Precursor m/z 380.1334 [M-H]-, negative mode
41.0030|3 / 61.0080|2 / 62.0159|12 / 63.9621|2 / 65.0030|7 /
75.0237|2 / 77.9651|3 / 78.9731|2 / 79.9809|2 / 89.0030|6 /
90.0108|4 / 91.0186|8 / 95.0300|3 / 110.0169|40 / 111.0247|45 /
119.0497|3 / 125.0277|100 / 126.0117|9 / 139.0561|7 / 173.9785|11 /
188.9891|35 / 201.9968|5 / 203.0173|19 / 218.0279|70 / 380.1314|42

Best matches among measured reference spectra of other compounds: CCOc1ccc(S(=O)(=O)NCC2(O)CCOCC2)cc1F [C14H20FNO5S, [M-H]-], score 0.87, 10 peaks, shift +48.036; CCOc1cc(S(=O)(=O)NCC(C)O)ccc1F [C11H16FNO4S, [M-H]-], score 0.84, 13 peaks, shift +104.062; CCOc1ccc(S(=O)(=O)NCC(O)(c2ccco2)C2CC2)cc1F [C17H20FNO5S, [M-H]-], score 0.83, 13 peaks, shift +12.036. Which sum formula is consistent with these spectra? C19H24FNO4S. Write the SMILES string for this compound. CCOc1ccc(S(=O)(=O)NCC(C)(O)CCc2ccccc2)cc1F. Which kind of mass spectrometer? Orbitrap ID-X, MSn scans merged into one pseudo-MS2. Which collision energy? merged NCE 20/40/45/60.
